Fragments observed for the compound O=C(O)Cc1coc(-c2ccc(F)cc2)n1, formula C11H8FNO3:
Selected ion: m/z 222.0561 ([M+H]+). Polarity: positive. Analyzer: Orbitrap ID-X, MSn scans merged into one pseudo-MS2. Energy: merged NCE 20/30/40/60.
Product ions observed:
{"peak_mz": [51.023, 74.015, 75.023, 91.054, 101.039, 113.040, 119.049, 121.045, 148.056, 176.051, 222.056], "intensity": [153, 145, 981, 162, 212, 100, 258, 1000, 280, 838, 142], "label": ["", "C6H2+", "C6H3+", "", "", "", "", "", "C9H7FN+", "C10H7FNO+", "C11H9FNO3+"]}
